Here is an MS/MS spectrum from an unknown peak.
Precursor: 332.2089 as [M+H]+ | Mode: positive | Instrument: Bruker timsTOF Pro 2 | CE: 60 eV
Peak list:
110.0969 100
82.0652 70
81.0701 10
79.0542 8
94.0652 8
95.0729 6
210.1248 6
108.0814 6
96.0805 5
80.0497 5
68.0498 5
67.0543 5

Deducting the [M+H]+ adduct from the precursor gives 332.2089 - 1.0073 = 331.2016 Da.
Taking C17H25N5O2 from the 17 candidates at 10 ppm (+2.4 ppm error, RDBE 8).
Sub-formulas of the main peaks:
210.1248 C10H16N3O2+, loss of C7H10N2
110.0969 C7H12N+, loss of C10H14N4O2
108.0814 C7H10N+, loss of C10H16N4O2
96.0805 C6H10N+, loss of C11H16N4O2
95.0729 C6H9N+, loss of C11H17N4O2
94.0652 C6H8N+, loss of C11H18N4O2
82.0652 C5H8N+, loss of C12H18N4O2
81.0701 C6H9+, loss of C11H17N5O2
79.0542 C6H7+, loss of C11H19N5O2
Fragment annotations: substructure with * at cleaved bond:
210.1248 *CCN(*)Cc1noc(C2CCOCC2)n1
110.0969 *CC1CCCCN1C*
108.0814 *CC1CCCCN1C*
82.0652 *C1CCCCN1*
So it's c1(CN2CCCCC2Cn2cccn2)noc(C2CCOCC2)n1, which fits C17H25N5O2.
